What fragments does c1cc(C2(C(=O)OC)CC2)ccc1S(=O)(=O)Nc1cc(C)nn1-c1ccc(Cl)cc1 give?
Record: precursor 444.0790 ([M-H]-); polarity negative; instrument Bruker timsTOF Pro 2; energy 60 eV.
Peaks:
384.058/50, 370.039/10, 320.096/7, 306.080/17, 239.082/10, 239.038/20, 205.041/25, 191.071/18, 179.061/10, 179.018/29, 175.076/100, 172.053/10, 165.045/10, 160.053/24, 151.006/9, 143.050/8, 132.057/12, 131.050/17, 126.011/10, 116.062/22.
